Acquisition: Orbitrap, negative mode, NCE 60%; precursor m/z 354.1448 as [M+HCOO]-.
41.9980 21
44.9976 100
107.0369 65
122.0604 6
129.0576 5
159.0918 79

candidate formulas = C15H23ClF3N (-1.7 ppm), C8H17F2N9O2 (-2.4 ppm), C18H19N3O2 (-3.7 ppm), C10H21ClFN7O (-4.6 ppm); 14 CHNOPSFCl formulas within 5 ppm
formula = C18H19N3O2
diagnostic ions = 41.9980 = cyanate
smiles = COc1ccccc1NC(=O)NCCc1c[nH]c2ccccc12
